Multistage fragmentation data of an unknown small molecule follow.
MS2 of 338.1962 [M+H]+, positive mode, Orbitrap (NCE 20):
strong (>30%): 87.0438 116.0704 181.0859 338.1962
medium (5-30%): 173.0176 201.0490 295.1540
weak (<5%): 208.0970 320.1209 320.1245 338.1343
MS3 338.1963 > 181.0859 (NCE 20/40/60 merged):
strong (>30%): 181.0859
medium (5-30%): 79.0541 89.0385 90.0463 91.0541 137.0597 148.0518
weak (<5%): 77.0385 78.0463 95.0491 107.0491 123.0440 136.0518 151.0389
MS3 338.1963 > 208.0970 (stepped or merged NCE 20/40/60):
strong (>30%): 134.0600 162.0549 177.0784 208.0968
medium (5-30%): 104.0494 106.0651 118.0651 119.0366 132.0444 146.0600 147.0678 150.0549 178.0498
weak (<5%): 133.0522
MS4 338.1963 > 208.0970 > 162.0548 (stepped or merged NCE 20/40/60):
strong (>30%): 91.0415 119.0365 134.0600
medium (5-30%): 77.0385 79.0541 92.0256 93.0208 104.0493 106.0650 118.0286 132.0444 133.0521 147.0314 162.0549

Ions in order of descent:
C18H28NO5+ -(C8H15NO2)-> C10H13O3+
C18H28NO5+ -(C7H14O2)-> C11H14NO3+ -(C2H6O)-> C9H8NO2+
Determine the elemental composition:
C18H27NO5
Substance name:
6,6-dimethyl-7-(3,4,5-trimethoxyphenyl)-1,4-dioxa-8-azaspiro[4.5]decane
Proposed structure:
COc1cc(C2NCCC3(OCCO3)C2(C)C)cc(OC)c1OC
